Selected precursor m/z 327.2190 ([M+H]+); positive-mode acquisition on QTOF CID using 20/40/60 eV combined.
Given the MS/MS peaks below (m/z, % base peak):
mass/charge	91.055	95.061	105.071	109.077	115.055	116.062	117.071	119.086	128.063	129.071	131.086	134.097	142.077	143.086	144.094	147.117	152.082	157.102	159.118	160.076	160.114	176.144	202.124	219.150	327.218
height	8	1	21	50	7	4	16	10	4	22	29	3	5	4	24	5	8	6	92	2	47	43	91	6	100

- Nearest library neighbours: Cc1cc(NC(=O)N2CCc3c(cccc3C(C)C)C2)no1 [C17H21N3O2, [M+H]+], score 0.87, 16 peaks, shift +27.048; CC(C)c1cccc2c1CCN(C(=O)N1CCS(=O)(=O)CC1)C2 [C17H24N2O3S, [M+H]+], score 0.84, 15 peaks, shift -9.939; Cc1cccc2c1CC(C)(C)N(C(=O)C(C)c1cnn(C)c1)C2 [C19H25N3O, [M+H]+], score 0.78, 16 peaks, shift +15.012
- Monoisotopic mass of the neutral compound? 326.2107
- Determine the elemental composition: C19H26N4O
- Which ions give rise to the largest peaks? 202.124 C13H16NO+; 159.118 C12H15+; 109.077 C6H9N2+
- Characteristic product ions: 91.055 = benzyl/tropylium
- Deduced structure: CC(C)c1cccc2c1CCN(C(=O)NCCc1ccnn1C)C2
